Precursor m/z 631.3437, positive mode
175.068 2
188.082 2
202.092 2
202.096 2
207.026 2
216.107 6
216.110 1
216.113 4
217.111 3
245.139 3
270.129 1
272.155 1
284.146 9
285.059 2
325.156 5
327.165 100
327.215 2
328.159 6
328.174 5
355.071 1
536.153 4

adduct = [2M+Na]+
formula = C13H20N8O
precursor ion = C26H40N16NaO2+
fragments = 327.165 C13H20N8NaO+
smiles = COCc1n[nH]c(C2CN(c3nnnn3C)CC2C2CC2)n1
instrument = Bruker timsTOF Pro 2
collision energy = 40 eV
ccs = 233.0
